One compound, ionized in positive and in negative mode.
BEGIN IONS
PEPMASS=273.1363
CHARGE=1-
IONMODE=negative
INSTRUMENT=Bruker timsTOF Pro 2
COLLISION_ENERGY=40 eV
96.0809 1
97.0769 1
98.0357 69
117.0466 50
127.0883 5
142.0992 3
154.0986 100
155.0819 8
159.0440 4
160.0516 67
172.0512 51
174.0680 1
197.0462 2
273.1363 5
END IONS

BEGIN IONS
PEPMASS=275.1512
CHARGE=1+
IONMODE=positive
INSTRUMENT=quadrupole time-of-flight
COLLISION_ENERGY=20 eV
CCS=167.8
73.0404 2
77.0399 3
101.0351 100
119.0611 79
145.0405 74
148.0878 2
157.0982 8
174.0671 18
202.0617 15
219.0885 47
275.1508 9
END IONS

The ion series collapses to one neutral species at 274.1436 from 273.1363 as [M-H]-; 274.1439 from 275.1512 as [M+H]+.
- Predicted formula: C14H18N4O2
- Product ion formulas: from the [M-H]- precursor, 172.0512 C9H6N3O-, 160.0516 C8H6N3O-, 127.0883 C6H11N2O-, 117.0466 C7H5N2-, 98.0357 C3H4N3O-
- Structure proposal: CC(C)(C)NC(=O)CNc1nc(-c2ccccc2)no1
